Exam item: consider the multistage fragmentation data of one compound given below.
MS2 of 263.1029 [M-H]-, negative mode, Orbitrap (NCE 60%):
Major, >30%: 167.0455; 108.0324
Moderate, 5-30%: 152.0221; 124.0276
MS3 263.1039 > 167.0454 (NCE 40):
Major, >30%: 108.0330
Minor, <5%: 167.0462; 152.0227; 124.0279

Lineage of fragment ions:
C13H15N2O4- -(C6H8O)-> C7H7N2O3-
Q: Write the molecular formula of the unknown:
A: C13H16N2O4
Q: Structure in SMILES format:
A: COC(=O)c1cnc(NC(=O)C(C)C2CC2)c(O)c1
